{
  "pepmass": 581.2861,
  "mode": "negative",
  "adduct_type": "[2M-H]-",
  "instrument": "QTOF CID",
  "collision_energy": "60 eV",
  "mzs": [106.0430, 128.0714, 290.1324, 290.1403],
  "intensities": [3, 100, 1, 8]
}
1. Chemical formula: C16H21NO4
2. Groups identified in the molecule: carboxylic acid; amide; benzene ring; pyrrolidine
3. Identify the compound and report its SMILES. CCOc1ccc(CC(=O)N2CCC(C)(C(=O)O)C2)cc1
